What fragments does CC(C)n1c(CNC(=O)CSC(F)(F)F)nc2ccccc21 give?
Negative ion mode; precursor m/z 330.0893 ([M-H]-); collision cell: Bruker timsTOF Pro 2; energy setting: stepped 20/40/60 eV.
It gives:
68.997 116
74.972 168
94.978 154
100.968 999
114.984 107
117.046 74
171.044 26
214.099 89
330.090 225
CCS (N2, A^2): 172.7
